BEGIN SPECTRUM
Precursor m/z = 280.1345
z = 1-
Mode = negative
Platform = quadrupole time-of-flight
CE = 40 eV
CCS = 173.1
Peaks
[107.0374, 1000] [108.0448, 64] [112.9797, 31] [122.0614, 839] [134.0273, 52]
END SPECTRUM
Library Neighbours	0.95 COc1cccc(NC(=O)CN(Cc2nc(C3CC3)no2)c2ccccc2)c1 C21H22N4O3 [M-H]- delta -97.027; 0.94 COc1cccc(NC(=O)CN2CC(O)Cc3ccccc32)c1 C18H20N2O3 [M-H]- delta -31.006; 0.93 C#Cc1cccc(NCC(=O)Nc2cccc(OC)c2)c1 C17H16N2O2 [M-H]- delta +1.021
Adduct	[M-H]-
Neutral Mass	281.1416
Formula	C18H19NO2
Smiles	COc1cccc(NC(=O)C2CCCc3ccccc32)c1
